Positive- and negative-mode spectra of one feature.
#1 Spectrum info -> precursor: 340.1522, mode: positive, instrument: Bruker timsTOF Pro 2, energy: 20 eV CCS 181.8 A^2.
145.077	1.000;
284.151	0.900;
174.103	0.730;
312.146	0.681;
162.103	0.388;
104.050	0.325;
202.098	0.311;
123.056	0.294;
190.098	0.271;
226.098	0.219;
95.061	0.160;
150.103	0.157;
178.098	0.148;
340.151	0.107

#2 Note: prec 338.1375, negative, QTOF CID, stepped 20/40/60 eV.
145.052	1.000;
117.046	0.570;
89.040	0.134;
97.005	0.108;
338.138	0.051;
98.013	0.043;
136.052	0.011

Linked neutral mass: 339.1449 from 340.1522 as [M+H]+, 339.1448 from 338.1375 as [M-H]-
Formula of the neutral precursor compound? C16H17N7O2
Assign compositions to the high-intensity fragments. from the [M+H]+ precursor, 178.098 C9H12N3O+; 150.103 C8H12N3+; 123.056 C6H7N2O+; 95.061 C5H7N2+
Structure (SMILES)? CC(C(=O)NCc1nc(C2CC2)no1)n1nnc(-c2ccccc2)n1
